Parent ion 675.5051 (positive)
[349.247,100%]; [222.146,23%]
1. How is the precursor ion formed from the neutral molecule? [2M+Na]+
2. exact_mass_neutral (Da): 326.2569
3. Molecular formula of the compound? C18H34N2O3
4. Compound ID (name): N-(3,3-dimethylbutan-2-yl)-4-[(oxan-2-yl)methoxy]piperidine-1-carboxamide
5. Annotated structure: CC(NC(=O)N1CCC(OCC2CCCCO2)CC1)C(C)(C)C
6. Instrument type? Bruker timsTOF Pro 2
7. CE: 60 eV
8. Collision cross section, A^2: 267.8
